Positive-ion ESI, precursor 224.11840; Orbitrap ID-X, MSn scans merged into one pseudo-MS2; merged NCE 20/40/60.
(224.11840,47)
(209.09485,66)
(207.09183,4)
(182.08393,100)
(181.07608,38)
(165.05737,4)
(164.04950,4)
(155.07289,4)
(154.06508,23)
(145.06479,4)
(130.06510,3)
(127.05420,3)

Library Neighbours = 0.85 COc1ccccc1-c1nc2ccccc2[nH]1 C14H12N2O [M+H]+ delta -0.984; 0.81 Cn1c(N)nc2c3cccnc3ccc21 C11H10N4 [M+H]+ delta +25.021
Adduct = [M]+
Formula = C14H14N3+
Fragments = 209.09485 C13H11N3+, 207.09183 C14H11N2+
Class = Quinolines and derivatives / Benzoquinolines
Smiles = C[n+]1c2cc(N)ccc2cc2ccc(N)cc21
Name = 3,6-Diamino-10-methylacridinium
